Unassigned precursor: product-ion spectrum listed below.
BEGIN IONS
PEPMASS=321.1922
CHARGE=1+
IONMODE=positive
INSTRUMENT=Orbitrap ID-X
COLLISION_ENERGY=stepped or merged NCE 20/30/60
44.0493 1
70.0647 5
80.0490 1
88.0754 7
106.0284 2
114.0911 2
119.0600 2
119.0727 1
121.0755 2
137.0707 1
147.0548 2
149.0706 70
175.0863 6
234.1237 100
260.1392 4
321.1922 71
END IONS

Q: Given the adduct [M+H]+, what is the neutral mass? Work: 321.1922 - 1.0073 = 320.1849 Da.
Formula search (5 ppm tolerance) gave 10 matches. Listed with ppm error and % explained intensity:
C16H24N4O3 +0.3 ppm, 100%
C9H24N10OS -1.9 ppm, 60%
C11H25ClN8O +2.9 ppm, 58%
C13H25FN4O4 -3.3 ppm, 58%
C10H25N8O2P +3.5 ppm, 60%
Looks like C16H24N4O3 is the answer: fragments fit, +0.3 ppm, RDBE 7.
The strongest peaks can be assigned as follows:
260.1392 C14H18N3O2+, loss of C2H7NO
234.1237 C12H16N3O2+, loss of morpholine (C4H9NO)
175.0863 C10H11N2O+, loss of C6H14N2O2
149.0706 C8H9N2O+, loss of C8H16N2O2
88.0754 C4H10NO+, loss of C12H15N3O2
70.0647 C4H8N+, loss of C12H17N3O3
Final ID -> O=C(c1ccc(N2CCN(CCO)CC2)nc1)N1CCOCC1 | C16H24N4O3
